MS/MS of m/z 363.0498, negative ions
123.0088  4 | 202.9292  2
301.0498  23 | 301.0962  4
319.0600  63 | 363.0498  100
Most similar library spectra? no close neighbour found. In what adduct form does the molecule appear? [M-H]-. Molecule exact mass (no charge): 364.0583. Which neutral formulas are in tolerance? C13H9FN6O6 (+0.9 ppm), C11H17ClF3N2O4P (+1.2 ppm), C12H16N2O9S (-1.6 ppm), C20H12O7 (-3.4 ppm); 76 CHNOPSFCl formulas within 5 ppm. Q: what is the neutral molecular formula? C20H12O7. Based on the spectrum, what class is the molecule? 1-benzopyrans. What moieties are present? lactone; phenol; benzene ring. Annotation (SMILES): O=C1OC2(c3ccccc31)c1ccc(O)c(O)c1Oc1c2ccc(O)c1O. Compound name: Gallein. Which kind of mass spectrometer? Orbitrap ID-X. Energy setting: 20% (normalized).
